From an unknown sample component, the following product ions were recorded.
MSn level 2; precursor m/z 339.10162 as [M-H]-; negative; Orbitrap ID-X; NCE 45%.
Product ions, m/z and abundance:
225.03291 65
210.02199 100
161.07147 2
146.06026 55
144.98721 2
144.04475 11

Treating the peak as [M-H]- leaves a neutral of 339.10162 + 1.0073 = 340.1089 Da.
Q: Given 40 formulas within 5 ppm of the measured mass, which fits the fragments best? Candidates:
C17H17N4O2P 0.0 ppm, 99%
C15H20N2O5S -1.2 ppm, 99%
C19H12N6O +4.8 ppm, 99%
Candidates C15H20N2O5S and C19H12N6O explain the spectrum equally; C15H20N2O5S is correct (-1.2 ppm, RDBE 7).
Product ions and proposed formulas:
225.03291 C9H9N2O3S-, loss of C6H10O2
210.02199 C9H8NO3S-, loss of C6H11NO2
146.06026 C9H8NO-, loss of C6H11NO4S
144.04475 C9H6NO-, loss of C6H13NO4S
Fragments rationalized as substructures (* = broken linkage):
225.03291 *NS(=O)(=O)c1ccc2c(c1)CCC(=O)N2
210.02199 *S(=O)(=O)c1ccc2c(c1)CCC(=O)N2
146.06026 *c1ccc2c(c1)CCC(=O)N2
144.04475 *c1ccc2c(c1)CCC(=O)N2
Best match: CCCCC(NS(=O)(=O)c1ccc2c(c1)CCC(=O)N2)C(=O)O [C15H20N2O5S]
